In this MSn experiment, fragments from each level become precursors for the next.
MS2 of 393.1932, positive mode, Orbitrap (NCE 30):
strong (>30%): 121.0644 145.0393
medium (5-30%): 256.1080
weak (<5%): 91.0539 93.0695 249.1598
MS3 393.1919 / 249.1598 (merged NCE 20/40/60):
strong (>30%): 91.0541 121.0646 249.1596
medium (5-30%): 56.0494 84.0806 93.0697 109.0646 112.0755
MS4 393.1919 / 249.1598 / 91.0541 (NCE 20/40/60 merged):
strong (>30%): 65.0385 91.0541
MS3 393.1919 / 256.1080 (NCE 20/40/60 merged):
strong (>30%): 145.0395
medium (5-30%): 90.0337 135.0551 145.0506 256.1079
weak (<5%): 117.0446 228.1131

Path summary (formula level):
C22H25N4O3+, minus C8H4N2O gives C14H21N2O2+, minus C7H14N2O2 gives C7H7+
C22H25N4O3+, minus C8H11NO gives C14H14N3O2+
ADDUCT	[M+H]+
FORMULA	C22H24N4O3
SMILES	COc1ccccc1CNC(=O)C1CCCN(C(=O)c2ccc3[nH]ncc3c2)C1
